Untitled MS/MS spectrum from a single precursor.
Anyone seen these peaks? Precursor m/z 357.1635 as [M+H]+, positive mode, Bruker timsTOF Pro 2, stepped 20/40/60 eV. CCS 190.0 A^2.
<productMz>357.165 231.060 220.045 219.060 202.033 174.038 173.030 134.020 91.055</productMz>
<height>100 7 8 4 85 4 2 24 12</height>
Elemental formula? C20H24N2O2S
SMILES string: O=C(c1csc(Cc2ccccc2)n1)N1CCC(C2CCCO2)CC1
